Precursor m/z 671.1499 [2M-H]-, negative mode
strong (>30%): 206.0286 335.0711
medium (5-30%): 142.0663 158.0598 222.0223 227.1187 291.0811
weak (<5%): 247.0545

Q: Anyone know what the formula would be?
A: C15H16N2O5S
Q: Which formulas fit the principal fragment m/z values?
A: 291.0811 C14H15N2O3S-, 206.0286 C10H8NO2S-, 142.0663 C10H8N-
Q: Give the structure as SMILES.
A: Cc1ccc2ncccc2c1S(=O)(=O)N1CCOCC1C(=O)O
Q: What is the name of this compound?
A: 4-[(6-methylquinolin-5-yl)sulfonyl]morpholine-3-carboxylic acid
Q: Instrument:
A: Bruker timsTOF Pro 2
Q: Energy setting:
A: 20/40/60 eV combined
Q: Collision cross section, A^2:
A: 231.9
